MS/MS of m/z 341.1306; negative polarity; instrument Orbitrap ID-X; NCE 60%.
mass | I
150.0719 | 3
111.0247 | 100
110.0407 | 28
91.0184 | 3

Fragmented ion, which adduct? [M-H]-
Enter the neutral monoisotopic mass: 342.1380
The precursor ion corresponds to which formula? C19H18FN2O3-
Interpreted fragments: 150.0719 C9H9FN-, 111.0247 C6H4FO-, 91.0184 C6H3O-
Suggest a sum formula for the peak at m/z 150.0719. C9H9FN-
Seeing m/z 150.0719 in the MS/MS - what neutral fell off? C10H9NO3
Neutral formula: C19H19FN2O3
Equivalents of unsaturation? 11
Q: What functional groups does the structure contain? amide, lactam, benzene ring, aryl fluoride
Structure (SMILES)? O=C(COc1ccc(F)cc1)NC1CCC(=O)NC1c1ccccc1
